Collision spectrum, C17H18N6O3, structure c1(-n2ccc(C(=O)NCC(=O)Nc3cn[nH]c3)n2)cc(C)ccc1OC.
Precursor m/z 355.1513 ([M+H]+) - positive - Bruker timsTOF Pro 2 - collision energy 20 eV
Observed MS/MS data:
<pre>
(215.0823, 79)
(244.1089, 100)
(272.1036, 41)
</pre>
CCS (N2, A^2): 194.4
